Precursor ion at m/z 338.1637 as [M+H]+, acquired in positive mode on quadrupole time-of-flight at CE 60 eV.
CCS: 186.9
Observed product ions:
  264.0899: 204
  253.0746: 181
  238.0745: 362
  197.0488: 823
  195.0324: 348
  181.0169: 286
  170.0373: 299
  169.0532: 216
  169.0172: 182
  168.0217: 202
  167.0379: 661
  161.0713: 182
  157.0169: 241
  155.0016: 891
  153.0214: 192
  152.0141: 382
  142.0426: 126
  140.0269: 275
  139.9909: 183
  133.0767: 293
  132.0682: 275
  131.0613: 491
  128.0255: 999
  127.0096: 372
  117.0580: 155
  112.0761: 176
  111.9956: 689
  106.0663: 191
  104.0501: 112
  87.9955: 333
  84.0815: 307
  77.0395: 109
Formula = C17H24ClN3O2
Smiles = CC1CN(c2ncc(C(=O)N3CCCCC3)cc2Cl)CC(C)O1
